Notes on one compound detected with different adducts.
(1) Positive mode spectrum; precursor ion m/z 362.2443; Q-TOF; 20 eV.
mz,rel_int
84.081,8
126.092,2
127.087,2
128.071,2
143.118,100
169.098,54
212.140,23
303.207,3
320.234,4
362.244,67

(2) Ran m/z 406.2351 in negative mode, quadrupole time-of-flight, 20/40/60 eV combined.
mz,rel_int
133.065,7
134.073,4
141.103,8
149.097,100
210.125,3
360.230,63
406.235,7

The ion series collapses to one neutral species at 361.2370 from 362.2443 as [M+H]+; 361.2369 from 406.2351 as [M+HCOO]-.
What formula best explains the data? C20H31N3O3
Fragment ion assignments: from the [M+HCOO]- precursor, 360.230 C20H30N3O3-, 149.097 C10H13O-, 141.103 C7H13N2O-, 134.073 C7H8N3-, 133.065 C9H9O-
Which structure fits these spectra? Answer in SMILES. CC(=O)NC1CCCN(C(=O)NCCOc2cccc(C(C)(C)C)c2)C1
